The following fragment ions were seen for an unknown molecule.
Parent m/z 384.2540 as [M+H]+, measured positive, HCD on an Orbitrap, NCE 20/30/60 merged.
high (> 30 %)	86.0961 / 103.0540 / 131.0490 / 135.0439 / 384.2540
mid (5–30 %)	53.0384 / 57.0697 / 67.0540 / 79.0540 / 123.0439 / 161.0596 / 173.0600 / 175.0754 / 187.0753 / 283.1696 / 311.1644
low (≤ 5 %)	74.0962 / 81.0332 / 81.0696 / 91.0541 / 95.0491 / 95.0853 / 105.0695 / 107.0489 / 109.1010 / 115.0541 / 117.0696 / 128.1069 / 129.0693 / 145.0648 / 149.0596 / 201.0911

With [M+H]+ as the ion type, we get M = 384.2540 - 1.0073 = 383.2467.
Formula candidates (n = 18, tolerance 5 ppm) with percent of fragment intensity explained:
C24H33NO3 +1.8 ppm, 100%
C19H34ClN5O +4.0 ppm, 88%
C18H34N5O2P +4.5 ppm, 95%
C24H33NO3 accounts for the largest share of fragment intensity and is selected (+1.8 ppm, RDBE 9).
Sub-formulas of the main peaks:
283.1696 C19H23O2+, loss of C5H11NO
187.0753 C12H11O2+, loss of C12H23NO
161.0596 C10H9O2+, loss of C14H25NO
135.0439 C8H7O2+, loss of C16H27NO
131.0490 C9H7O+, loss of C15H27NO2
103.0540 C8H7+, loss of C16H27NO3
86.0961 C5H12N+, loss of C19H22O3
79.0540 C6H7+, loss of C18H27NO3
57.0697 C4H9+, loss of C20H25NO3; butyl cation
Fragment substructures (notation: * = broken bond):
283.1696 *C=CC=CCCCCCCC=Cc1ccc2c(c1)OCO2
187.0753 *CCCC=Cc1ccc2c(c1)OCO2
161.0596 *CC=Cc1ccc2c(c1)OCO2
79.0540 *C=CC=CCC*
Can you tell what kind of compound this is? Organoheterocyclic compounds > Benzodioxoles
Organism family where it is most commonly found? Piperaceae
Confirmed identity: guineensine, C24H33NO3, CC(C)CNC(=O)C=CC=CCCCCCCC=Cc1ccc2c(c1)OCO2
